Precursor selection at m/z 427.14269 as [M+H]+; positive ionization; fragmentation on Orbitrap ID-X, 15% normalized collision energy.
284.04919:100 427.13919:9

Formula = C21H22N4O4S
Fragments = 284.04919 C14H10N3O2S+
Smiles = Cc1nn(CC(=O)N2CCC3(CC2)OCCO3)c(=O)c2nc(-c3ccccc3)sc12
